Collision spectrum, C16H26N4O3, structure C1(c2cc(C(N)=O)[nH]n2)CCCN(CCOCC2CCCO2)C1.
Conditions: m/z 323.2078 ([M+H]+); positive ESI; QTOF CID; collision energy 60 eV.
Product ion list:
M/Z:
77.039,204.114,91.055,132.081,96.081,120.081,79.055,118.066,106.067,146.097,103.055,161.072,105.071,80.050,148.113,94.066,115.055
Relative intensity:
1.000,0.897,0.840,0.839,0.511,0.505,0.485,0.420,0.393,0.364,0.307,0.261,0.259,0.185,0.169,0.144,0.127
ion:
C6H5+,C11H14N3O+,C7H7+,-,C6H10N+,C8H10N+,C6H7+,C8H8N+,C7H8N+,-,-,C9H9N2O+,-,C5H6N+,C10H14N+,C6H8N+,-
Ion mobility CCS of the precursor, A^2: 179.6
